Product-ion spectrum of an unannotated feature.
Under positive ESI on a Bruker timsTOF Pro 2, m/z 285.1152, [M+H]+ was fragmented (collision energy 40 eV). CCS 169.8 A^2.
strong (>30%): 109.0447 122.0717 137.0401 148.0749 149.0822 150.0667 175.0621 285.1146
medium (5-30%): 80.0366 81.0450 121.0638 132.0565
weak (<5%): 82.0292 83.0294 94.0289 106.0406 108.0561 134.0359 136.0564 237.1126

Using [M+H]+, the arithmetic 285.1152 - 1.0073 gives 284.1079 Da for M.
31 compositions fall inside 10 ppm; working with C15H13FN4O (+2.1 ppm; RDBE 11).
The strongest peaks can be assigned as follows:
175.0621 C8H7N4O+, loss of C7H7F
149.0822 C7H9N4+, loss of C8H5FO
137.0401 C8H6FO+, loss of C7H8N4
121.0638 C8H9O+, loss of C7H5FN4
109.0447 C7H6F+, loss of C8H8N4O; fluorobenzyl
Assigned: 4-fluoro-3-methyl-N-{2-methyl-[1,2,4]triazolo[1,5-a]pyridin-6-yl}benzamide / C15H13FN4O / Cc1nc2ccc(NC(=O)c3ccc(F)c(C)c3)cn2n1
